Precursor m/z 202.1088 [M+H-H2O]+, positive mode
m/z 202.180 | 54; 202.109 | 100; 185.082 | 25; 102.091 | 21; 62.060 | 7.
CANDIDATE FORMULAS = C10H13N5O (+0.4 ppm), C10H21NS2 (+2.5 ppm), C7H14FN5O2 (-4.9 ppm)
FORMULA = C10H13N5O
PRECURSOR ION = C10H12N5+
RDBE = 7
NP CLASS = Alkaloids; Pseudoalkaloids; Purine alkaloids
GROUPS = alcohol, imidazole, pyrimidine
SMILES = CC(=CCNc1ncnc2nc[nH]c12)CO
NAME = trans-Zeatin
REPORTED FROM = Zea mays, Solanum lycopersicum and others
INSTRUMENT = Orbitrap ID-X
COLLISION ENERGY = NCE 20
